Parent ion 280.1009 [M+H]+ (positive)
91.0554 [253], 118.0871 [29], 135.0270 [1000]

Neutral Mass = 279.0929
Formula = C14H17NO3S
Smiles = COC(=O)C(C)(C)NC(=O)C1Cc2ccccc2S1
Instrument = Bruker timsTOF Pro 2
Collision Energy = 40 eV
Ccs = 159.4
